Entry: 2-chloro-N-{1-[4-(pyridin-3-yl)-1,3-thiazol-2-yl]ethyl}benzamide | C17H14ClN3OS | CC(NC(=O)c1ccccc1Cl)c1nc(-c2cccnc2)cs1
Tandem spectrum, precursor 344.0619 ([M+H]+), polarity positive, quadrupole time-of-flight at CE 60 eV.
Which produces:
75.023	2	C6H3+
92.050	5	C6H6N+
104.050	37	C7H6N+
109.011	6
111.000	25	C6H4Cl+
118.053	8
119.061	7
131.061	8
135.014	5
136.022	70
138.995	43
163.033	72	C8H7N2S+
189.048	100	C10H9N2S+
190.044	92
204.059	15	C10H10N3S+
Ion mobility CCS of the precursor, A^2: 184.1
